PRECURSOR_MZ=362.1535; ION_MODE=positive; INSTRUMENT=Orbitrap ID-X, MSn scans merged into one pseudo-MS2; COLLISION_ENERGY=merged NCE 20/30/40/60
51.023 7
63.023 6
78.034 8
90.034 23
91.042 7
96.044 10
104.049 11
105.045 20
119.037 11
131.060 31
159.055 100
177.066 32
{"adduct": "[M+H]+", "candidate_formulas": "C18H23N3O3S (+0.6 ppm), C11H29ClN5O2PS (-1.6 ppm), C19H16FN7 (+3.1 ppm); 40 CHNOPSFCl formulas within 5 ppm", "formula": "C18H23N3O3S", "precursor_ion": "C18H24N3O3S+", "fragments": "159.055 C9H7N2O+; 131.060 C8H7N2+; 51.023 C4H3+", "smiles": "Cc1nc(C(=O)N2CCS(=O)(=O)C3(CCCCC3)C2)c2ccccn12"}
